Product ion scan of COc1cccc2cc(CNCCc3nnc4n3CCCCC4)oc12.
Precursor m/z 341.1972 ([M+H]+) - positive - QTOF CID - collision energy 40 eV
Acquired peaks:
> 30 %: [161.0603 [C10H9O2+]]
5–30 %: [146.0369, 152.1188 [C8H14N3+]]
≤ 5 %: [118.0415 [C6H4N3+]]
